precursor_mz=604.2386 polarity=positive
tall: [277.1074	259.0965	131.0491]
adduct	[M+NH4]+
candidate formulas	C30H34O12 (-0.4 ppm), C30H37Cl2N4O2P (+2.8 ppm), C23H38F3N4O4PS2 (+4.0 ppm), C29H32ClF5N2O3 (+4.5 ppm); 354 CHNOPSFCl formulas within 5 ppm
formula	C30H34O12
precursor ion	C30H38NO12+
class	Cinnamic acid esters
smiles	C(=CC(=O)OC1OC(COC2OC(C)C(O)C(O)C2OC(=O)C=Cc2ccccc2)C(O)C(O)C1O)c1ccccc1
instrument	Orbitrap ID-X
collision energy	NCE 20%
